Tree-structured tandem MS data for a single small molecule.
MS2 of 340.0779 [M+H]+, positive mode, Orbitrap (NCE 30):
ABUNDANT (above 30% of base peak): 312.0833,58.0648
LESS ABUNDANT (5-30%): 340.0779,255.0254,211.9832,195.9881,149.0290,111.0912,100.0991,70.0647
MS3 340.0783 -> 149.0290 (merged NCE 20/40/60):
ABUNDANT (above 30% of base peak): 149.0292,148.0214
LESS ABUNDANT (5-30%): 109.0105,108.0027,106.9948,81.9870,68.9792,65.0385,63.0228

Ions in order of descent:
C14H18N3O3S2+ -(C6H11N2O3S)-> C8H7NS+
Formula: C14H17N3O3S2
Smiles: CCC1C(=O)NCCN1S(=O)(=O)c1ccc2nc(C)sc2c1
